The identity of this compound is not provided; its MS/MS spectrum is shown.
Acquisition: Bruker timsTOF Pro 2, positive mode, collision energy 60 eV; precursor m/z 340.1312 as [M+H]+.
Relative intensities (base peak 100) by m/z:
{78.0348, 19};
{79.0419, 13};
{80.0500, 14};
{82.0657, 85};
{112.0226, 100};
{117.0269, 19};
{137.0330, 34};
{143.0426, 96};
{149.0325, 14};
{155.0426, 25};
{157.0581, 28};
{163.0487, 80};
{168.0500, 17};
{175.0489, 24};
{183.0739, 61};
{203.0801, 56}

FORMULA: C13H20F3N3O2S
GROUPS: sulfonamide; piperidine; imidazole; trifluoromethyl
NAME: 1-(2-methylpropanesulfonyl)-4-[5-(trifluoromethyl)-1H-imidazol-2-yl]piperidine
SMILES: CC(C)CS(=O)(=O)N1CCC(c2ncc(C(F)(F)F)[nH]2)CC1
